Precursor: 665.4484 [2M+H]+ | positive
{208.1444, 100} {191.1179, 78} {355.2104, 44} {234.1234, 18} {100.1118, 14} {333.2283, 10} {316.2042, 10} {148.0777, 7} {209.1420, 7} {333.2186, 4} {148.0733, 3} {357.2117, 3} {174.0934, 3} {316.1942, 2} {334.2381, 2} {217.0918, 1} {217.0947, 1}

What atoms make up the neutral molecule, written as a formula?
C18H28N4O2
What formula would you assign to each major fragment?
234.1234 C12H16N3O2+; 208.1444 C11H18N3O+; 191.1179 C11H15N2O+
Functional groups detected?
amide; primary amine; urea; benzene ring
Deduced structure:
CC(N)c1ccc(C(=O)NCCNC(=O)NC2CCCCC2)cc1
MS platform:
Bruker timsTOF Pro 2
CE:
40 eV
CCS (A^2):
270.2
